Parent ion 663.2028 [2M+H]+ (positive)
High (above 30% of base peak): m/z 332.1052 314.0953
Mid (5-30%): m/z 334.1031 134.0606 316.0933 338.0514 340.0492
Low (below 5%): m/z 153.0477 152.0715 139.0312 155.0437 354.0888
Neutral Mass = 331.0975
Formula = C18H18ClNO3
Rdbe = 10
Smiles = Cc1ccc(CCC(=O)Nc2cc(C(=O)O)ccc2C)cc1Cl
Instrument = Bruker timsTOF Pro 2
Collision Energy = 40 eV
Ccs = 240.8
